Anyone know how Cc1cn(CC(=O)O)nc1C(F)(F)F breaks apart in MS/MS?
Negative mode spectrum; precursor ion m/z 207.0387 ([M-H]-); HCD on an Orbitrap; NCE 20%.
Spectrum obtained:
productMz: [163.0482, 123.0359, 143.0421, 68.9953, 207.0379, 103.0297, 149.0326, 111.0360]
intensity: [100, 72, 58, 35, 27, 25, 12, 6]
annotation: ["C6H6F3N2-", "C6H4FN2-", "C6H5F2N2-", "CF3-", "C7H6F3N2O2-", "C6H3N2-", "C5H4F3N2-", "C5H4FN2-"]
